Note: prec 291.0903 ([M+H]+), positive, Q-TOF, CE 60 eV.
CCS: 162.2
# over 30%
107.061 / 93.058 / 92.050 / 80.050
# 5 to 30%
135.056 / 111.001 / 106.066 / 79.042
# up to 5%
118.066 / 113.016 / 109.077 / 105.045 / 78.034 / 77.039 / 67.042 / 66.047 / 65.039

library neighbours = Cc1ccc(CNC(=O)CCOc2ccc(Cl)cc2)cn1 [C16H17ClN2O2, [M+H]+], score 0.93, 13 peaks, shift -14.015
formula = C15H15ClN2O2
fragments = 111.001 C6H4Cl+, 109.077 C6H9N2+, 93.058 C6H7N+, 92.050 C6H6N+, 80.050 C5H6N+, 79.042 C5H5N+, 78.034 C5H4N+, 65.039 C5H5+
diagnostic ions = 77.039 = phenyl
name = 3-(2-chlorophenoxy)-N-[(pyridin-3-yl)methyl]propanamide
smiles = O=C(CCOc1ccccc1Cl)NCc1cccnc1
